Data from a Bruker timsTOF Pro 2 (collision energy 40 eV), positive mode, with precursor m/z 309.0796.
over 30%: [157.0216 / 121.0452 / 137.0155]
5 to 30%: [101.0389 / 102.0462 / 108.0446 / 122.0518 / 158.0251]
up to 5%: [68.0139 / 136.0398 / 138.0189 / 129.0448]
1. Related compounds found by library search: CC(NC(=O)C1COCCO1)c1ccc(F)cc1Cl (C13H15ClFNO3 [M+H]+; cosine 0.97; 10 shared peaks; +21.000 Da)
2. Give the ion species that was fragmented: [M+H]+
3. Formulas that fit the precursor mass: C15H14ClFN2O2 (-1.5 ppm), C13H18F2O2S2 (+2.3 ppm), C11H15F2N2O4P (-4.6 ppm), C11H9F5N4O (+8.7 ppm); 68 CHNOPSFCl formulas within 10 ppm
4. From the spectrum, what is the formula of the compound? C15H14ClFN2O2
5. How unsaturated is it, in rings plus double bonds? 9
6. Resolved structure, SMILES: C(C)(NC(=O)c1conc1C1CC1)c1ccc(F)cc1Cl
